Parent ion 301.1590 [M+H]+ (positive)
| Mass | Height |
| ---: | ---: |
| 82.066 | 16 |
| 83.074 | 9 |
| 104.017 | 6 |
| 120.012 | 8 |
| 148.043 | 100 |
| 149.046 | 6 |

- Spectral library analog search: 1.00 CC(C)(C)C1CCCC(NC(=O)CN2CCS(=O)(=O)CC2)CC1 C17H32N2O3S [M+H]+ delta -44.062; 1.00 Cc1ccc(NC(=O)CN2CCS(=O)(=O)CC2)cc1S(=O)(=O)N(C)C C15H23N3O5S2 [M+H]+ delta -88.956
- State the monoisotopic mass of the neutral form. 300.1508
- Possible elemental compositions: C14H24N2O3S (+3.2 ppm), C15H17FN6 (+6.2 ppm), C8H25N6O2PS (+6.6 ppm), C11H20N6O4 (-9.6 ppm); 28 CHNOPSFCl formulas within 10 ppm
- Determine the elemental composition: C14H24N2O3S
- Any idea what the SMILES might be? O=C(CN1CCS(=O)(=O)CC1)N1CCC2(CCC2)CC1
- What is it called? 4-(2-{7-azaspiro[3.5]nonan-7-yl}-2-oxoethyl)-1lambda6-thiomorpholine-1,1-dione
- Instrument: Bruker timsTOF Pro 2
- Energy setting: 60 eV
- CCS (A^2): 177.3
